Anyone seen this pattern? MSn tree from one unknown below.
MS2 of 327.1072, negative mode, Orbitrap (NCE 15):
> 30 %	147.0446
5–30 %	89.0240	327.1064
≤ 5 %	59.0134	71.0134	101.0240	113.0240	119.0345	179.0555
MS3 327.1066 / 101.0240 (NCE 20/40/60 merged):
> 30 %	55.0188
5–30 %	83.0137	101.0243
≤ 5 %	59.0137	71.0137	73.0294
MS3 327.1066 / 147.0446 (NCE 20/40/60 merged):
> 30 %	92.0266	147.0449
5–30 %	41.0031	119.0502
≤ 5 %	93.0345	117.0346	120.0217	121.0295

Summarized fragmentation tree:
C15H19O8-, minus C11H14O5 gives C4H5O3-
C15H19O8-, minus C6H12O6 gives C9H7O2-
{"adduct": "[M-H]-", "formula": "C15H20O8", "smiles": "O=C(CCOC1OC(CO)C(O)C(O)C1O)c1ccc(O)cc1", "main_family": "Pinaceae"}
